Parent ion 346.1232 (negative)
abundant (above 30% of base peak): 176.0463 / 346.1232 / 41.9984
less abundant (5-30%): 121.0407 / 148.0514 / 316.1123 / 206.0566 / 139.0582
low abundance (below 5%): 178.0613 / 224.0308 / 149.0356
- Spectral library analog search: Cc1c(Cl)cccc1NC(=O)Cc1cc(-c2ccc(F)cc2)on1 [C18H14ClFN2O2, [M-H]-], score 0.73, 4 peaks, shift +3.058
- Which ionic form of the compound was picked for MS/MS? [M-H]-
- Provide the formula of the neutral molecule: C17H21N3O3S
- Give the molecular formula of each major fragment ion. 316.1123 C16H18N3O2S-; 148.0514 C7H6N3O-; 121.0407 C6H5N2O-; 41.9984 CNO-
- What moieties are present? amide; sulfone; benzene ring; pyrazole
- Connectivity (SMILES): O=S(C)(=O)C1CCCN(C(=O)c2cnn(-c3ccccc3)c2)CC1
- What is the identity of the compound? 4-methanesulfonyl-1-(1-phenyl-1H-pyrazole-4-carbonyl)azepane
- Instrument: Orbitrap ID-X, MSn scans merged into one pseudo-MS2
- Collision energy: stepped or merged NCE 20/40/45/60
